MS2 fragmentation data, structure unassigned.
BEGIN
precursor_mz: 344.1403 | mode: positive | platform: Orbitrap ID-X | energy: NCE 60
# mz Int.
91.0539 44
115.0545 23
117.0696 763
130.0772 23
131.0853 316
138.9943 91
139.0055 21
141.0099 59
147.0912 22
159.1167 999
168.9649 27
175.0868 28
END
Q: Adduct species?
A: [M+H]+
Q: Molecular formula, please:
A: C20H22ClNO2
Q: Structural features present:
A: amide; benzene ring; aryl chloride
Q: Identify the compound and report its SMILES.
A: CC(NC(=O)COc1ccc(Cl)cc1)c1ccc2c(c1)CCCC2
